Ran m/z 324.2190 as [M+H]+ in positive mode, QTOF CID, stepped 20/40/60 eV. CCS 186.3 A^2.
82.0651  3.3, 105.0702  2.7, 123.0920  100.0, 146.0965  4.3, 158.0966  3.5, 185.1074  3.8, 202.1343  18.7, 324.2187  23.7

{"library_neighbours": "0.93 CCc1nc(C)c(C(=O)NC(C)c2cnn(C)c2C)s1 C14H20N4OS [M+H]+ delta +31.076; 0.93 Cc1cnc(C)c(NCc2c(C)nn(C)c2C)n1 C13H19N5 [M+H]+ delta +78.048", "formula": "C19H25N5", "smiles": "Cc1ccc(C)c(-n2ncc(NC(C)c3cc(C)n(C)n3)c2C)c1"}
